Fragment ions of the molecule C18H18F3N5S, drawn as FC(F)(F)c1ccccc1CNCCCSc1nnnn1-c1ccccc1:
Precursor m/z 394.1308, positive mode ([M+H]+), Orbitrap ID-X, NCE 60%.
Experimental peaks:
strong (>30%): 89.0292 [C3H7NS+] 159.0416 [C8H6F3+]
medium (5-30%): 88.0215 [C3H6NS+] 168.0620 [C9H8F2N+] 200.0341
weak (<5%): 60.9980 72.0027 [C3H4S+] 109.0448 [C7H6F+] 119.0603 154.0463 [C8H6F2N+] 163.0324 188.0682 [C9H9F3N+]
